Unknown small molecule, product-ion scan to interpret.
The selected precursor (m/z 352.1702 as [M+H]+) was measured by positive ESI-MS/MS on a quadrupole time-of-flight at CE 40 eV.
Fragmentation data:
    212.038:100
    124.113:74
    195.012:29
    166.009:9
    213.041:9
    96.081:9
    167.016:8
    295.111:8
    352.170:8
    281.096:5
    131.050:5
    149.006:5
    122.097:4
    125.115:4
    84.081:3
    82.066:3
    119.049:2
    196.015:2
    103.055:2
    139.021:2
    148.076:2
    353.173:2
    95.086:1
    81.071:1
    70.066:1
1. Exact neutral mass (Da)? 351.1617
2. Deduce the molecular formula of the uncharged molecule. C17H25N3O3S
3. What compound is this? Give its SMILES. Cc1cc(C(=O)NC2CCN(C3CC3)CC2)cc(S(N)(=O)=O)c1C
4. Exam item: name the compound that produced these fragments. N-(1-cyclopropylpiperidin-4-yl)-3,4-dimethyl-5-sulfamoylbenzamide
